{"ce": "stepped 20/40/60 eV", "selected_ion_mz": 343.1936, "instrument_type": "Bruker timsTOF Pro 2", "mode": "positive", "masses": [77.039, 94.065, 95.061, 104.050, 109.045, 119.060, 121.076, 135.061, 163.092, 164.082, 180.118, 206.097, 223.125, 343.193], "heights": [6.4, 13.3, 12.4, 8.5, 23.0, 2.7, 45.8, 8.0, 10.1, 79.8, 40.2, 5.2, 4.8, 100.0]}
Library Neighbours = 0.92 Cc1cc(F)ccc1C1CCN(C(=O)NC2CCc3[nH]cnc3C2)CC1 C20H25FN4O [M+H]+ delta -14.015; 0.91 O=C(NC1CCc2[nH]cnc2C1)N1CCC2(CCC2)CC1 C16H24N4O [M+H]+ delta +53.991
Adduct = [M+H]+
Candidate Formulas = C19H23FN4O (+2.1 ppm), C15H28F2O6 (+2.7 ppm), C18H28ClFN2O (-3.2 ppm), C11H22N10O3 (-3.8 ppm), C16H27FN4OS (-7.7 ppm); 42 CHNOPSFCl formulas within 10 ppm
Formula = C19H23FN4O
Smiles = O=C(NC1CCc2[nH]cnc2C1)N1CCC(Cc2ccc(F)cc2)C1
Name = 3-[(4-fluorophenyl)methyl]-N-(4,5,6,7-tetrahydro-1H-1,3-benzodiazol-5-yl)pyrrolidine-1-carboxamide
